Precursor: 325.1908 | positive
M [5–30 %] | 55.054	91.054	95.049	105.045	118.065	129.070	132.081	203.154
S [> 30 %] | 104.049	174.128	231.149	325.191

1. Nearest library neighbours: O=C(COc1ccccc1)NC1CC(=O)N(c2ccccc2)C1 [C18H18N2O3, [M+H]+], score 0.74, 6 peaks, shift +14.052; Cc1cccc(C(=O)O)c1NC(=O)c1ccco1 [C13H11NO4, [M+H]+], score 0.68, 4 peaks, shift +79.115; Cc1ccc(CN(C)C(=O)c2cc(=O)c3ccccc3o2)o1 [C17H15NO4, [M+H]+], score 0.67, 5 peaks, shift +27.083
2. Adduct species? [M+H]+
3. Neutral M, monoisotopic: 324.1838
4. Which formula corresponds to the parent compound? C20H24N2O2
5. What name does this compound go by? 2-PHENOXY-N'-[(1Z)-1-PHENYLHEXYLIDENE]ACETOHYDRAZIDE
6. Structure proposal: CCCCCC(=NNC(=O)COc1ccccc1)c1ccccc1
7. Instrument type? Orbitrap ID-X
8. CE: stepped or merged NCE 20/30/60
